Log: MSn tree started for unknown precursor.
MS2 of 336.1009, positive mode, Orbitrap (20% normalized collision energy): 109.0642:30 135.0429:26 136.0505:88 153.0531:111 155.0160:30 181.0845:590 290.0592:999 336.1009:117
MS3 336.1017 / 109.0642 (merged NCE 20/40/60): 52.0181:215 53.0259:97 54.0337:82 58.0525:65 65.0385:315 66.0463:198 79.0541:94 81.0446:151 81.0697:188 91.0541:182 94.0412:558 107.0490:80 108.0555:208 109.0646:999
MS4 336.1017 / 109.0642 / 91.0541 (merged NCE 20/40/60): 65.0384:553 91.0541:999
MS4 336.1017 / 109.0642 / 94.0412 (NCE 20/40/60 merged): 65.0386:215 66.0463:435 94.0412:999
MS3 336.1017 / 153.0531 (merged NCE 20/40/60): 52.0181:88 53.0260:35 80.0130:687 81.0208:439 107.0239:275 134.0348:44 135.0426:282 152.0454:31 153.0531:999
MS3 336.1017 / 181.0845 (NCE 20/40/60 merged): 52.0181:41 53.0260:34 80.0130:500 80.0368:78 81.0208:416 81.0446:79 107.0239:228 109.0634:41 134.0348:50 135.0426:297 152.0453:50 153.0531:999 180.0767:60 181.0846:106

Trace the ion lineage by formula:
C15H18N3O4S+, minus C9H11O2S gives C6H7N3O2+
C15H18N3O4S+, minus C7H7O2S gives C8H11N3O2+
Adduct: [M+H]+
Formula: C15H17N3O4S
Smiles: n12ncc(C(=O)OCC)c1N(S(=O)(=O)c1cccc(C)c1)CC2
